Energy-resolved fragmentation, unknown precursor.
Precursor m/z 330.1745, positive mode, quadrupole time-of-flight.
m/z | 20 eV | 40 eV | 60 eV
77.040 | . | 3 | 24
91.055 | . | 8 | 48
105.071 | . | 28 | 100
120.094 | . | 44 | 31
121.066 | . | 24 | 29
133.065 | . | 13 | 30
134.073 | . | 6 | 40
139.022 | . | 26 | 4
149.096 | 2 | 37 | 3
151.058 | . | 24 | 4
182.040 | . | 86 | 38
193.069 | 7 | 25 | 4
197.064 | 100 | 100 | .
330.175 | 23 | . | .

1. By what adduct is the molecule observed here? [M+H]+
2. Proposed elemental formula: C16H27NO4S
3. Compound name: N-(3-hydroxypropyl)-4-methyl-5-(propan-2-yl)-2-propoxybenzene-1-sulfonamide
4. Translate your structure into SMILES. CCCOc1cc(C)c(C(C)C)cc1S(=O)(=O)NCCCO
